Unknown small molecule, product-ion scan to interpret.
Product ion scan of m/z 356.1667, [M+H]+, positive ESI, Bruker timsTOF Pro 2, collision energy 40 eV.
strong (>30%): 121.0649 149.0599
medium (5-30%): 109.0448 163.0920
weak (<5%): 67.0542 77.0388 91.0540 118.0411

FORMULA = C21H22FNO3
SMILES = COC(=O)c1ccc(CNC(=O)C2(c3cccc(F)c3)CCCC2)cc1
NAME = methyl 4-({[1-(3-fluorophenyl)cyclopentyl]formamido}methyl)benzoate
